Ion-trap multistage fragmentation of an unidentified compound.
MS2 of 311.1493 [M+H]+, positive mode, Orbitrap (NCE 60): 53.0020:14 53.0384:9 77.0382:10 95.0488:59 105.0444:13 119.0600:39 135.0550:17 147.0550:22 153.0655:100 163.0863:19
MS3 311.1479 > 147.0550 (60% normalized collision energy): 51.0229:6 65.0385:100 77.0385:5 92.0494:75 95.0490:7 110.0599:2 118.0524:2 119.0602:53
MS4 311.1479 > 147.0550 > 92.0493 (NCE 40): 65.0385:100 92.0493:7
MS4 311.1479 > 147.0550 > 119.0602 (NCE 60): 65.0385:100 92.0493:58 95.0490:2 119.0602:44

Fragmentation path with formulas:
C17H19N4O2+ -(C9H12N2O)-> C8H7N2O+ -(C2HNO)-> C6H6N+
C17H19N4O2+ -(C9H12N2O)-> C8H7N2O+ -(CO)-> C7H7N2+
Molecular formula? C17H18N4O2. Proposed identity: 4-(3-cyclopropyl-1-ethyl-1H-pyrazole-5-carbonyl)-1,2,3,4-tetrahydroquinoxalin-2-one. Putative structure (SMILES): CCn1nc(C2CC2)cc1C(=O)N1CC(=O)Nc2ccccc21.
